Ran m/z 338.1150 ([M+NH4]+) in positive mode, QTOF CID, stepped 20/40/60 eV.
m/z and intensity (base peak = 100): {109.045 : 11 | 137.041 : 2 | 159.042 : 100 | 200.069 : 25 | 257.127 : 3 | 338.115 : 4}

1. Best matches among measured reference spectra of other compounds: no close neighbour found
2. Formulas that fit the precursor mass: C13H15F3N2O2S (+1.7 ppm), C12H17ClF4O3 (+2.9 ppm), C10H17ClN6O2S (-3.3 ppm), C18H13ClN4 (-5.3 ppm), C11H19ClF2O6 (-8.3 ppm); 80 CHNOPSFCl formulas within 10 ppm
3. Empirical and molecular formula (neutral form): C13H15F3N2O2S
4. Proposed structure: CCN(CCC#N)S(=O)(=O)Cc1ccccc1C(F)(F)F
